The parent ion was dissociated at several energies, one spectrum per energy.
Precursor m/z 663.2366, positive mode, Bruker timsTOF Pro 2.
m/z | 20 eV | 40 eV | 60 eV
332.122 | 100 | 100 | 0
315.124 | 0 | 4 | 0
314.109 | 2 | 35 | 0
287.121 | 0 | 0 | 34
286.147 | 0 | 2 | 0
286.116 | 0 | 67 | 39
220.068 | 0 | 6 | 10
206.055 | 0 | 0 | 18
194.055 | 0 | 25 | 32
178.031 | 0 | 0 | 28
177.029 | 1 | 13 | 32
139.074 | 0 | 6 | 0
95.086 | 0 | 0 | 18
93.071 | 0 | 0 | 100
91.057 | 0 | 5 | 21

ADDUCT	[2M+H]+
FORMULA	C14H16F3N3O3
SMILES	O=C(NC1CC2CC(C(=O)O)CC21)c1[nH]nc(C(F)(F)F)c1C
NAME	rac-(1R,5R,6S)-6-[4-methyl-3-(trifluoromethyl)-1H-pyrazole-5-amido]bicyclo[3.2.0]heptane-3-carboxylic acid
